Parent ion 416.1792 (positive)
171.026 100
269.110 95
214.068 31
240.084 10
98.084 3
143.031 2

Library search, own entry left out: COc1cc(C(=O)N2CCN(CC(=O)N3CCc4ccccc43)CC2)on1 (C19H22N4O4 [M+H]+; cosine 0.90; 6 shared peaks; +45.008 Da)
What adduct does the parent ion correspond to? [M+H]+
Deduce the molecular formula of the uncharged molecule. C22H23F2N3O3
Can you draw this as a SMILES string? O=C(c1cccc(OC(F)F)c1)N1CCN(CC(=O)N2CCc3ccccc32)CC1
Which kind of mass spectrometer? Bruker timsTOF Pro 2
Which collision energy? 40 eV
CCS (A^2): 207.3
